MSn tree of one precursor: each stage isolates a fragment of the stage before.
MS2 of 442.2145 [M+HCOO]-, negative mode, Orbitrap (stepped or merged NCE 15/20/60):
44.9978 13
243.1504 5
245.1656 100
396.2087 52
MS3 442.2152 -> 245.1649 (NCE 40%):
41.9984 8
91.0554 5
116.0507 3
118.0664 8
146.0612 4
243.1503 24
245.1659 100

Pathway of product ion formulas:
C24H29FN3O4- -(C9H8FNO3)-> C15H21N2O-
formula: C23H28FN3O2
name: N1-(3-FLUORO-4-METHYLPHENYL)-4-METHYL-N4-[(4-METHYLPHENYL)METHYL]PIPERIDINE-1,4-DICARBOXAMIDE
smiles: N(C(=O)N1CCC(C)(C(=O)NCc2ccc(C)cc2)CC1)c1ccc(C)c(F)c1
